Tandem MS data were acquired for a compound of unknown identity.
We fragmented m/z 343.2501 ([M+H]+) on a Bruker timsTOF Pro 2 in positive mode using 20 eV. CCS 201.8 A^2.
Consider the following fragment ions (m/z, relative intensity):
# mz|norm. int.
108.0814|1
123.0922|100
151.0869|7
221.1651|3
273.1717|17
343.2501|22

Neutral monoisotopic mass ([M+H]+): 343.2501 - 1.0073 = 342.2428 Da
The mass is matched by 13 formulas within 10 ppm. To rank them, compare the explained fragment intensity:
C20H30N4O +2.5 ppm, 100%
C17H31FN4O2 -0.8 ppm, 87%
C18H35N2O2P -2.3 ppm, 87%
Fragment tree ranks C20H30N4O first (+2.5 ppm, RDBE 8).
Assign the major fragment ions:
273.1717 C15H21N4O+, loss of C5H10
151.0869 C8H11N2O+, loss of C12H20N2
123.0922 C7H11N2+, loss of C13H20N2O
Matched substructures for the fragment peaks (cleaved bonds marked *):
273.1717 *Nc1cccc(C(=O)NC(C)(C)c2cnn(C)c2)c1C
151.0869 *NC(=O)c1cccc(N*)c1C
123.0922 *C(C)(C)c1cnn(C)c1
Thus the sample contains 2-methyl-N-[2-(1-methyl-1H-pyrazol-4-yl)propan-2-yl]-3-[(3-methylbutan-2-yl)amino]benzamide (C20H30N4O), drawn as Cc1c(NC(C)C(C)C)cccc1C(=O)NC(C)(C)c1cnn(C)c1.
